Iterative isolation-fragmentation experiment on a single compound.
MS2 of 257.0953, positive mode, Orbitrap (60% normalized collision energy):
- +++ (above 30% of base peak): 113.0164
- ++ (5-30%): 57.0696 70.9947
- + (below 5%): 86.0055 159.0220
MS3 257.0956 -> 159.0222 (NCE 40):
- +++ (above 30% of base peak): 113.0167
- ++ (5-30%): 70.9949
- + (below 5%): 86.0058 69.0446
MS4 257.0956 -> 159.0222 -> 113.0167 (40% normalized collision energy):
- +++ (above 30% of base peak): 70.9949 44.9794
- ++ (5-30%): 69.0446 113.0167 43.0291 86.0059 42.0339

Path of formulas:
C11H17N2O3S+ -(C6H10O)-> C5H7N2O2S+ -(CH2O2)-> C4H5N2S+
{"adduct": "[M+H]+", "formula": "C11H16N2O3S", "smiles": "CC(C)(C)CC(=O)Nc1nc(CC(=O)O)cs1"}
